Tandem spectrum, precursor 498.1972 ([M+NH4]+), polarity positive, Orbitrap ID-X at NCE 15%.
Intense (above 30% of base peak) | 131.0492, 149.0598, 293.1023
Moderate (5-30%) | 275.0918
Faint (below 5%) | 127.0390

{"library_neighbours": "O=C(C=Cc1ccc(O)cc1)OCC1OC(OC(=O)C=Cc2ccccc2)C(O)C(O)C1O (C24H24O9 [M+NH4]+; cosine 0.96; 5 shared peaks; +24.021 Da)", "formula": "C23H28O11", "fragments": "293.1023 C15H17O6+; 275.0918 C15H15O5+; 149.0598 C9H9O2+; 131.0492 C9H7O+", "class": "Fatty Acyls / Fatty acyl glycosides", "smiles": "COC(=O)C1=CC(O)C(O)C(OC2OC(COC(=O)C=Cc3ccccc3)C(O)C(O)C2O)C1"}
